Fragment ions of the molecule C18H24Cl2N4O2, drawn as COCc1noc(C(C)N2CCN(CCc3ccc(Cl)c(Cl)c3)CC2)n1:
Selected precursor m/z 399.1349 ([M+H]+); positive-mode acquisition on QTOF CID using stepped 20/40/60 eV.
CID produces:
84.0815	12	C5H10N+
97.0767	5	C5H9N2+
102.0471	3	C8H6+
111.0924	3	C6H11N2+
112.1001	4	C6H12N2+
137.0158	7	C8H6Cl+
172.9925	23	C8H7Cl2+
228.0347	19	C11H12Cl2N+
285.0930	100	C14H19Cl2N2+
399.1362	4	C18H25Cl2N4O2+
CCS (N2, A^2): 189.7
